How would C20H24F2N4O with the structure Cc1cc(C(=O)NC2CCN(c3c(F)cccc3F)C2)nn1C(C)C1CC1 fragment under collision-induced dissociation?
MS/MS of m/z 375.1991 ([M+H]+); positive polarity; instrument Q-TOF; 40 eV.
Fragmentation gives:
109.041; 0.391 | 135.092; 0.021 | 140.032; 0.140 | 142.047; 0.121 | 149.108; 0.040 | 150.067; 0.045 | 166.098; 0.030 | 177.103; 0.312 | 178.102; 0.085 | 180.063; 0.048 | 182.079; 1.000 | 197.089; 0.028 | 199.105; 0.200 | 307.139; 0.177
CCS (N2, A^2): 194.1
